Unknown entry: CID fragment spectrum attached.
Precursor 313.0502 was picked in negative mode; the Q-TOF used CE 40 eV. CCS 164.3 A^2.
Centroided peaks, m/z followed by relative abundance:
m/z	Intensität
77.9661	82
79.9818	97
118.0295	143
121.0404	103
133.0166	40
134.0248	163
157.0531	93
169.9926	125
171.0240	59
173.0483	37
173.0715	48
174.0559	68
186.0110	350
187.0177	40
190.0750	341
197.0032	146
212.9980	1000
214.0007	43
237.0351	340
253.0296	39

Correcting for [M-H]-, the parent compound comes out at 313.0502 + 1.0073 = 314.0575 Da.
Formula: C12H14N2O6S, +0.7 ppm, RDBE 7 (one of 84 candidates at 10 ppm).
Fragments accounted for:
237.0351 C10H9N2O3S-, loss of C2H4O3
212.9980 C7H5N2O4S-, loss of C5H8O2
197.0032 C7H5N2O3S-, loss of C5H8O3
186.0110 C6H6N2O3S-, loss of C6H7O3
174.0559 C10H8NO2-, loss of C2H5NO4S
169.9926 C6H4NO3S-, loss of C6H9NO3
118.0295 C7H4NO-, loss of C5H9NO5S
79.9818 H2NO2S-, loss of C12H11NO4
77.9661 NO2S-, loss of C12H13NO4
Rough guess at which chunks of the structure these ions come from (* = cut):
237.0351 *c1ccc(S(N)(=O)=O)cc1NC(=O)C1CC1*
212.9980 *Oc1ccc(S(N)(=O)=O)cc1NC(*)=O
197.0032 *C(=O)Nc1cc(S(N)(=O)=O)ccc1*
186.0110 *Nc1cc(S(N)(=O)=O)ccc1O*
The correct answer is 2-[(2-methoxy-5-sulfamoylphenyl)carbamoyl]cyclopropane-1-carboxylic acid, C12H14N2O6S, SMILES COc1ccc(S(N)(=O)=O)cc1NC(=O)C1CC1C(=O)O.
